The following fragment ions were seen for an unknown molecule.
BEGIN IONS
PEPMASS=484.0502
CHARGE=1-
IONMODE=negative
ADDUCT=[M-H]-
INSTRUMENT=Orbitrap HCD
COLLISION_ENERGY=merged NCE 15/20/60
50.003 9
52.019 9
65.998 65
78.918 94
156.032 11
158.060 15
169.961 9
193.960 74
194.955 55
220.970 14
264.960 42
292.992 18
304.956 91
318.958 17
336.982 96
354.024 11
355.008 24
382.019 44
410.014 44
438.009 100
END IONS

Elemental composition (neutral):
C22H20BrN3O5
Please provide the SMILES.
c1ccc(CNC(=O)COc2cc(=O)n(-c3cccc(Br)c3)nc2C(=O)OCC)cc1
